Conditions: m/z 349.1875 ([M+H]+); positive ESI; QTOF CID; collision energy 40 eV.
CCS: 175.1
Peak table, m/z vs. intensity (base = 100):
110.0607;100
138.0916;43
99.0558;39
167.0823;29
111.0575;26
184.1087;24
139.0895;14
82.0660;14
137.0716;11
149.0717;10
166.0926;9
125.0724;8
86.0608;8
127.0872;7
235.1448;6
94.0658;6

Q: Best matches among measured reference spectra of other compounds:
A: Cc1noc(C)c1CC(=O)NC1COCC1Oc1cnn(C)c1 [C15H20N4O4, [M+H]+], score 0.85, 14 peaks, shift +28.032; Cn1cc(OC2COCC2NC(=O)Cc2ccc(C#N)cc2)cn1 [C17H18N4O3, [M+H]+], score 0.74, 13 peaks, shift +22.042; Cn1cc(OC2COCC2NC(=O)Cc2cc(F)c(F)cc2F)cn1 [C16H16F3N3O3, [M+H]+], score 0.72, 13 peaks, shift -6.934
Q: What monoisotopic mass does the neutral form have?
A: 348.1798
Q: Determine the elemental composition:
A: C17H24N4O4
Q: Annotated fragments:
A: 138.0916 C8H12NO+; 110.0607 C6H8NO+; 99.0558 C4H7N2O+
Q: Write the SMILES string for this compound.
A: CCc1noc(CC)c1CC(=O)NC1COCC1Oc1cnn(C)c1
Q: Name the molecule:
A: 2-(3,5-diethyl-1,2-oxazol-4-yl)-N-[(3S,4S)-4-[(1-methyl-1H-pyrazol-4-yl)oxy]oxolan-3-yl]acetamide
